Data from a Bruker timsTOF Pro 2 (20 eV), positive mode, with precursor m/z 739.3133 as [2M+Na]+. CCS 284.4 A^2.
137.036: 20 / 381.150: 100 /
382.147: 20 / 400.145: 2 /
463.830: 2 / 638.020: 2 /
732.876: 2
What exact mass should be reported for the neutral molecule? 358.1617
Formula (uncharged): C16H21F3N4O2
Enter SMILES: NC(=O)NC(=O)CCN1CCN(Cc2cccc(C(F)(F)F)c2)CC1
